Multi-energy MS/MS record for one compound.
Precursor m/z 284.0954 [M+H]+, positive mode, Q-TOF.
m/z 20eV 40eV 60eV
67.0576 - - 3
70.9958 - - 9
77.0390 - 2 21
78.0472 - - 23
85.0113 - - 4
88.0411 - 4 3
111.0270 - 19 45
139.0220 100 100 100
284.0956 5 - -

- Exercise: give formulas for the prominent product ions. 139.0220 C7H7OS+, 111.0270 C6H7S+
- What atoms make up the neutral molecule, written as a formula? C13H17NO4S
- Structure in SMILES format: Cc1cc(C(=O)N2CCOC(CC(=O)O)C2)c(C)s1
